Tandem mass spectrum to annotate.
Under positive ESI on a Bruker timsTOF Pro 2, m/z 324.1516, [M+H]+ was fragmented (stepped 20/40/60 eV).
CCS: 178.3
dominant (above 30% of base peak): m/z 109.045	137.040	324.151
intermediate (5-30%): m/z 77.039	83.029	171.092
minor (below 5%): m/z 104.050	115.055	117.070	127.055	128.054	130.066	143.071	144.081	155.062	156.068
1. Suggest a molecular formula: C19H18FN3O
2. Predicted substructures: amide, benzene ring, pyrazole, aryl fluoride
3. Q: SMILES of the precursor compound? Cc1ccc(C(=O)NCCc2cnn(-c3ccccc3)c2)cc1F
